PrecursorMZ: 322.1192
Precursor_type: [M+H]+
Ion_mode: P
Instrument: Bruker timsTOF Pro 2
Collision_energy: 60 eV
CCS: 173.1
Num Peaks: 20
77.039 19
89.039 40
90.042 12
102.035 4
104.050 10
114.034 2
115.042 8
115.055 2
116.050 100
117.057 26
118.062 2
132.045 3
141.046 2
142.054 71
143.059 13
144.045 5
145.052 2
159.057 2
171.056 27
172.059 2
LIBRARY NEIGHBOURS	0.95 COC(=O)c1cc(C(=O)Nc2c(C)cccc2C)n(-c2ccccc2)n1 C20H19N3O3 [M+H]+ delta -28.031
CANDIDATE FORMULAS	C10H17ClFN7O2 (+0.9 ppm), C18H15N3O3 (+1.8 ppm), C10H19F4N3O2S (-4.6 ppm), C9H22Cl2FN5O2 (-4.8 ppm), C13H15F4N3O2 (+5.9 ppm); 52 CHNOPSFCl formulas within 10 ppm
FORMULA	C18H15N3O3
FRAGMENTS	171.056 C10H7N2O+, 142.054 C9H6N2+, 104.050 C7H6N+, 89.039 C7H5+, 77.039 C6H5+
GROUPS	amide, methoxy, benzene ring
SMILES	COc1ccccc1NC(=O)c1nn(-c2ccccc2)ccc1=O
